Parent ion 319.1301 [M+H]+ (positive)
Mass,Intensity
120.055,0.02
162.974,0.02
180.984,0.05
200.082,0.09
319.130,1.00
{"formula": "C17H14N6O", "groups": "amide, benzene ring, imidazole, pyrazole", "smiles": "Cc1cc(NC(=O)c2ccc3nccn3n2)n(-c2ccccc2)n1", "instrument": "Orbitrap ID-X", "collision_energy": "20% (normalized)"}
